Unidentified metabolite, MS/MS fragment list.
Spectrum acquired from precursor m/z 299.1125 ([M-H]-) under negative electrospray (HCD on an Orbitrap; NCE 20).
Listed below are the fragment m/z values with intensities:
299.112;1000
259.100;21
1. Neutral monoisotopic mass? 300.1198
2. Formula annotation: C13H15F3N4O
3. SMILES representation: CC(C)(C)C(NC(=O)c1ccnc2[nH]ncc12)C(F)(F)F
